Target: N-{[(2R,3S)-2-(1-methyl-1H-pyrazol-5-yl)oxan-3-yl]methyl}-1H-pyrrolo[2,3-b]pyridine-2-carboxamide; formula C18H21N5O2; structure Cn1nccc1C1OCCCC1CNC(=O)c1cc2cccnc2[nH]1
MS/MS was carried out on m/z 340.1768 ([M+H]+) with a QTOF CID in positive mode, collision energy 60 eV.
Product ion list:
90.035:15 94.066:8 95.061:15 106.066:4 107.061:4 117.046:70 119.061:4 121.077:11 122.084:8 133.076:6 145.040:100 167.119:14
CCS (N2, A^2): 179.7
